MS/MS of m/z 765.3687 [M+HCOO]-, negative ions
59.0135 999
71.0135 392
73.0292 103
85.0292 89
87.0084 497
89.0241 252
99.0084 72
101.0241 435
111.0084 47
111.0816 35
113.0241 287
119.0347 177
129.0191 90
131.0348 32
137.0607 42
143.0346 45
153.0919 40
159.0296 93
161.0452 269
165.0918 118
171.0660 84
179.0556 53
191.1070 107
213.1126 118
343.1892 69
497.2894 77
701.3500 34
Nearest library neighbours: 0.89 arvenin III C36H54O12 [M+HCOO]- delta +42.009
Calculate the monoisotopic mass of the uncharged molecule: 720.3721
Which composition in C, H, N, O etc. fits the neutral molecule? C38H56O13
Classification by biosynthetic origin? Terpenoids; Triterpenoids; Cucurbitane triterpenoids
Name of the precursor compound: Arvenin I
Translate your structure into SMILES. CC(=O)OC(C)(C)C=CC(=O)C(C)(O)C1C(O)CC2(C)C3CC=C4C(CC(OC5OC(CO)C(O)C(O)C5O)C(=O)C4(C)C)C3(C)C(=O)CC12C
Taxonomic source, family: Cucurbitaceae
Instrument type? Orbitrap ID-X
Collision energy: NCE 30
